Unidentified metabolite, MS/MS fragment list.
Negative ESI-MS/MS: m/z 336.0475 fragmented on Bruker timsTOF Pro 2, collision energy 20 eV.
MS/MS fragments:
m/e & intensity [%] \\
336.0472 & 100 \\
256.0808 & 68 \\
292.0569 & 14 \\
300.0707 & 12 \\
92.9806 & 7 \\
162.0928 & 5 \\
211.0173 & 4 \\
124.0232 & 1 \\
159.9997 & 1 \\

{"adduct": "[M-H]-", "formula": "C16H16ClNO3S", "smiles": "CN(Cc1ccc(Cl)s1)C(=O)CCc1ccc(C(=O)O)cc1"}
